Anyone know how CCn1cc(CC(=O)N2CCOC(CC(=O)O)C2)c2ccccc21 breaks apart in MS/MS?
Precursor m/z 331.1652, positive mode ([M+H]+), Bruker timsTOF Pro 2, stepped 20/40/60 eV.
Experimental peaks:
130.066(26)(C9H8N+) 143.074(7)(C10H9N+) 146.082(8)(C6H12NO3+) 158.097(100)(C11H12N+) 331.166(22)(C18H23N2O4+)
CCS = 178.6
